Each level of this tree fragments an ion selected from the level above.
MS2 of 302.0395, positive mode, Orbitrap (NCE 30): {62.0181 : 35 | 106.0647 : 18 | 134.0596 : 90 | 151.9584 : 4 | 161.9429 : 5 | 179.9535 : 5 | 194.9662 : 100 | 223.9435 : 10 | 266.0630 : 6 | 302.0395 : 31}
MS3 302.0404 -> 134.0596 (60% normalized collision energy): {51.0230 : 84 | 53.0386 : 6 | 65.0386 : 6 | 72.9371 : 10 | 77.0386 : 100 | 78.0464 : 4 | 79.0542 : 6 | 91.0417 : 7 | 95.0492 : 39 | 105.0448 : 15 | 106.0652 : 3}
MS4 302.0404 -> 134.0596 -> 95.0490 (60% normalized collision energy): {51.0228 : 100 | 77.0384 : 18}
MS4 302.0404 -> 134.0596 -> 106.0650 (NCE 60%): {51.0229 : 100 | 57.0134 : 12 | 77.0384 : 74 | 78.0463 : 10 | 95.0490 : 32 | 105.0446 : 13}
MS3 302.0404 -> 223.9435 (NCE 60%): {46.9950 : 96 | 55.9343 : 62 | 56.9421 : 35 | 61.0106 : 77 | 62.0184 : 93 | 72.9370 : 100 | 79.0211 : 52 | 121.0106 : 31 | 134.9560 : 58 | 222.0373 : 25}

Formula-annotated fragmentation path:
C16H13ClNOS+ -(C8H5ClS)-> C8H8NO+ -(C2HN)-> C6H7O+
C16H13ClNOS+ -(C8H5ClS)-> C8H8NO+ -(CO)-> C7H8N+
Fragmented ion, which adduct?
[M+H]+
Elemental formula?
C16H12ClNOS
Inferred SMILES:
CN(C(=O)c1sc2ccccc2c1Cl)c1ccccc1
Identified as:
3-chloro-N-methyl-N-phenyl-1-benzothiophene-2-carboxamide
